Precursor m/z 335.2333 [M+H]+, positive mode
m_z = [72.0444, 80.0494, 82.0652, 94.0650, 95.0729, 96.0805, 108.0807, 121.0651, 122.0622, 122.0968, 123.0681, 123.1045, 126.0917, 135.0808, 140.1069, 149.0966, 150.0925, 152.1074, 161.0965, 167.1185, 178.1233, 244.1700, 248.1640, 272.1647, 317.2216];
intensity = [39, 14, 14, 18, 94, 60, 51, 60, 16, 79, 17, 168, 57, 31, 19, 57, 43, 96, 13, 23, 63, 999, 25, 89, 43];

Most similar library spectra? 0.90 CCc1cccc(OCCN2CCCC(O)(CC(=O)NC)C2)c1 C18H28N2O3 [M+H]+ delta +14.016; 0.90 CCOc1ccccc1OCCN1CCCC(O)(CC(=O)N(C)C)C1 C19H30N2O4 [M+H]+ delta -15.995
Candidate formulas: C19H30N2O3 (+1.1 ppm), C19H33ClF2 (+6.4 ppm), C16H34N2O3S (-8.9 ppm), C14H28F2N6O (-9.7 ppm); 16 CHNOPSFCl formulas within 10 ppm
Determine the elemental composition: C19H30N2O3
Parent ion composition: C19H31N2O3+
Predicted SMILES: c1ccc(OCCN2CCCC(O)(CC(=O)N(C)C)C2)cc1CC
Any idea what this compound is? 2-{1-[2-(3-ethylphenoxy)ethyl]-3-hydroxypiperidin-3-yl}-N,N-dimethylacetamide
Instrument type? Bruker timsTOF Pro 2
Energy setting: 40 eV
CCS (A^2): 186.0
